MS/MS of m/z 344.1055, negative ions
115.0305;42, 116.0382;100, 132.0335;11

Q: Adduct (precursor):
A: [M-H]-
Q: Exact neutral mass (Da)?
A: 345.1147
Q: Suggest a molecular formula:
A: C17H19N3O3S
Q: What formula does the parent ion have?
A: C17H18N3O3S-
Q: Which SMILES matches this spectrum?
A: CC(C)CN(c1cccc(O)c1)S(=O)(=O)c1c[nH]c2ncccc12
Q: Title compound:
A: N-(3-hydroxyphenyl)-N-(2-methylpropyl)-1H-pyrrolo[2,3-b]pyridine-3-sulfonamide
Q: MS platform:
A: Bruker timsTOF Pro 2
Q: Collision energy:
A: 60 eV
Q: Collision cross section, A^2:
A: 174.2
